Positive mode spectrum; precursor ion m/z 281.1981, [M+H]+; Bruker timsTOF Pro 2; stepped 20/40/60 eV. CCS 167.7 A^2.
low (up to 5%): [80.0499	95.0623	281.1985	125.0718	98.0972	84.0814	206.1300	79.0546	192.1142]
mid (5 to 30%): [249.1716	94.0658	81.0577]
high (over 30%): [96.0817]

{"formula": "C14H24N4O2", "smiles": "O=C(C(OC)c1cnn(C)c1)N(C)C1CCN(C)CC1"}
